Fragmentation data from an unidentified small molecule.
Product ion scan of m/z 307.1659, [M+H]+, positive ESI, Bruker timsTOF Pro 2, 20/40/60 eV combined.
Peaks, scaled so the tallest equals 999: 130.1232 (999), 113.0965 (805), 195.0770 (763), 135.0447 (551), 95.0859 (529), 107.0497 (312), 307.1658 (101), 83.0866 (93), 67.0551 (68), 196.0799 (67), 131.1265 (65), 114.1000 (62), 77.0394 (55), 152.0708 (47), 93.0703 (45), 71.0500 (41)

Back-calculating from [M+H]+, 307.1659 - 1.0073 yields a neutral mass of 306.1586 Da.
At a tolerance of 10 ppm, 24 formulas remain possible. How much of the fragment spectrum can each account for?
C9H22N8O2S -0.1 ppm, 61%
C16H22N2O4 +2.2 ppm, 90%
C14H24F2N2OS +2.9 ppm, 78%
C11H23ClN6O2 +5.0 ppm, 70%
C10H23N6O3P +5.5 ppm, 62%
Flag: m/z 135.0447 has no C14H24F2N2OS-derived formula; C16H22N2O4 gives C8H7O2+.
Fragments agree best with C16H22N2O4, which has 7 rings plus double bonds and a +2.2 ppm error.
Subformula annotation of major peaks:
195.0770 C9H11N2O3+, loss of C7H12O
135.0447 C8H7O2+, loss of C8H16N2O2
130.1232 C7H16NO+, loss of C9H7NO3
113.0965 C7H13O+, loss of C9H10N2O3
95.0859 C7H11+, loss of C9H12N2O4
Fragments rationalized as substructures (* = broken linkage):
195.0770 *NC(=O)NCc1ccc(C(=O)O)cc1
135.0447 *Cc1ccc(C(=O)O)cc1
130.1232 *NC1CCOC(CC)C1
113.0965 *C1CCOC(CC)C1
These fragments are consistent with 4-({[(2-ethyloxan-4-yl)carbamoyl]amino}methyl)benzoic acid, C16H22N2O4 (CCC1CC(NC(=O)NCc2ccc(C(=O)O)cc2)CCO1).
Other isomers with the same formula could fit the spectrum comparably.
